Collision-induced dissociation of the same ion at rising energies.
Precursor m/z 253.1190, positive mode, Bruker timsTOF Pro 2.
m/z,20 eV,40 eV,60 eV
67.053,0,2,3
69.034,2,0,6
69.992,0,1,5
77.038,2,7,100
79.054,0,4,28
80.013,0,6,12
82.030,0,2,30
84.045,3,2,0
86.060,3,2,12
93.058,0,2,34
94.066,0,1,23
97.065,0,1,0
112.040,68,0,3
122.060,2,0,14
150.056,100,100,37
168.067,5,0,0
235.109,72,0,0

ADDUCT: [M+H]+
FORMULA: C12H16N2O4
SMILES: O=C(O)CCCNC(=O)c1noc2c1CCCC2
